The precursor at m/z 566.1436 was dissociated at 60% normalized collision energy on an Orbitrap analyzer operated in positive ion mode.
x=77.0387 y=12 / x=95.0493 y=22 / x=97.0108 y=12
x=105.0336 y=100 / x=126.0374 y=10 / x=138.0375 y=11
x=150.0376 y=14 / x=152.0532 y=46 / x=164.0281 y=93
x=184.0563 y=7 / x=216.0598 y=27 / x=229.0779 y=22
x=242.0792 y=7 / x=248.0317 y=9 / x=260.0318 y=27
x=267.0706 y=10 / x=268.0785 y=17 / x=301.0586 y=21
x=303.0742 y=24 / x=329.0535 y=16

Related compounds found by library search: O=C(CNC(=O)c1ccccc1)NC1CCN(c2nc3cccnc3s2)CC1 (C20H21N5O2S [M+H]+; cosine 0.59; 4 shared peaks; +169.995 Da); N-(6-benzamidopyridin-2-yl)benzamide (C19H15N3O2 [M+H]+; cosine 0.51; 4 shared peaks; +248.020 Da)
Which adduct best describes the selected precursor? [M+H]+
Candidate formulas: C17H21F6N7O8 (+1.3 ppm), C29H23N7O2S2 (+1.5 ppm), C17H31Cl2F2N9O2S2 (-4.2 ppm), C21H28ClF4NO10 (+4.5 ppm); 334 CHNOPSFCl formulas within 5 ppm
What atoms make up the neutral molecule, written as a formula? C29H23N7O2S2
Exercise: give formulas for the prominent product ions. 164.0281 C7H6N3S+; 152.0532 C8H10NS+; 105.0336 C7H5O+
Can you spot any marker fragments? 105.0336 = benzoyl; 77.0387 = phenyl
Propose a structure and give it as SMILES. O=C(c1ccccc1)c1ccc2nc(NC(=O)c3csc(C4CCN(c5ncnc6ccsc56)CC4)n3)[nH]c2c1
